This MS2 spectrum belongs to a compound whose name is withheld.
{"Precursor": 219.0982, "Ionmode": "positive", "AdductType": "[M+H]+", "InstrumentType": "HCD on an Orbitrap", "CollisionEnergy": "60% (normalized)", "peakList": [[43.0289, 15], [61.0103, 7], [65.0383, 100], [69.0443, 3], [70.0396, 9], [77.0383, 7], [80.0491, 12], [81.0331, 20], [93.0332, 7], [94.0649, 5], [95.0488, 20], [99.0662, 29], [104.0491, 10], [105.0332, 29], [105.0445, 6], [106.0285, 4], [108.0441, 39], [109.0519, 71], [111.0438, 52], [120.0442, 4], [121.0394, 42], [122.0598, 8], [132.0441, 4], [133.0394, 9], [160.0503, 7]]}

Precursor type [M+H]+; M(neutral) = 219.0982 - 1.0073 = 218.0909 Da.
Of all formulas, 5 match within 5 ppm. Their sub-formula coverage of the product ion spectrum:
C9H18N2S2 -1.0 ppm, 27%
C8H14N2O5 +3.0 ppm, 57%
C9H10N6O -3.1 ppm, 89%
C11H13F3O -4.2 ppm, 29%
In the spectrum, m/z 99.0662 is attributed to C3H7N4+ from C9H10N6O, which C8H14N2O5 cannot reproduce.
Looks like C9H10N6O is the answer: fragments fit, -3.1 ppm, RDBE 8.
Product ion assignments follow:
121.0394 C6H5N2O+, loss of C3H6N4
105.0445 C6H5N2+, loss of C3H6N4O
99.0662 C3H7N4+, loss of C6H4N2O
95.0488 C6H7O+, loss of C3H4N6
93.0332 C6H5O+, loss of C3H6N6
77.0383 C6H5+, loss of C3H6N6O; phenyl
65.0383 C5H5+, loss of C4H6N6O
These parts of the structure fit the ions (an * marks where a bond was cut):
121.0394 *N=Nc1ccc(O)cc1
105.0445 *N=Nc1ccc(*)cc1
99.0662 *c1c(N)n[nH]c1N
95.0488 *c1ccc(O)cc1
Confirmed: Nc1n[nH]c(N)c1N=Nc1ccc(O)cc1 (C9H10N6O).
Chemical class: 1-hydroxy-2-unsubstituted benzenoids
